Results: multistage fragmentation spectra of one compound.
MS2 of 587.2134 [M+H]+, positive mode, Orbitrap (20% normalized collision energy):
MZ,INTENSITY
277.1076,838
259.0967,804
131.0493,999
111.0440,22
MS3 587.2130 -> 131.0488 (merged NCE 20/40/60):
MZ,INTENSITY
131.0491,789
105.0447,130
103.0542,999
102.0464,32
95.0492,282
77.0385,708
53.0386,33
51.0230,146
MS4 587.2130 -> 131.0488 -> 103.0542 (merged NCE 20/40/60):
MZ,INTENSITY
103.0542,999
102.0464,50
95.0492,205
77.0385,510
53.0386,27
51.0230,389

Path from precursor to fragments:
C30H35O12+ -(C21H28O11)-> C9H7O+ -(CO)-> C8H7+
Identify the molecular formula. C30H34O12. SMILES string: C(=Cc1ccccc1)C(=O)OC1C(OCC2OC(OC(=O)C=Cc3ccccc3)C(O)C(O)C2O)OC(C)C(O)C1O.
